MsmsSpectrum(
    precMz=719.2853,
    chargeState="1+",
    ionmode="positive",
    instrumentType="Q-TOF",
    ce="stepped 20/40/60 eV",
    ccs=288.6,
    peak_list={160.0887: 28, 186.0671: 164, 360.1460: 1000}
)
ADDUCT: [2M+H]+
NEUTRAL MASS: 359.1382
FORMULA: C20H17N5O2
PRECURSOR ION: C40H35N10O4+
SMILES: Cc1c(C(=O)Nc2ccc3nc(C4CC4)oc3c2)cnn1-c1ccccn1
